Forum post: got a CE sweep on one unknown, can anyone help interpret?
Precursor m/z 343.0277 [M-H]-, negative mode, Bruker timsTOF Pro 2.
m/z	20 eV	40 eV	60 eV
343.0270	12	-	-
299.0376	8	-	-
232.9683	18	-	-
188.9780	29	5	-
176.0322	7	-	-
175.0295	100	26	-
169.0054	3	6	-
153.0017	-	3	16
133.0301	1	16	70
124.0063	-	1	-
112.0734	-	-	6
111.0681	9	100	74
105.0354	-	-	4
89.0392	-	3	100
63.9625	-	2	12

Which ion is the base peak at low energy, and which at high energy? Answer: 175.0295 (C4H7N4O2S-) and 89.0392 (C7H5-), respectively.
Interpreted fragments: 232.9683 C8H6ClO4S-; 188.9780 C7H6ClO2S-; 175.0295 C4H7N4O2S-; 153.0017 C7H5O2S-; 133.0301 C8H5O2-; 111.0681 C4H7N4-; 89.0392 C7H5-; 63.9625 O2S-
Assigned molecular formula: C12H13ClN4O4S
Which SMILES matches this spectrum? Cc1c(C(=O)O)cc(Cl)cc1S(=O)(=O)Nc1nnn(C)c1C
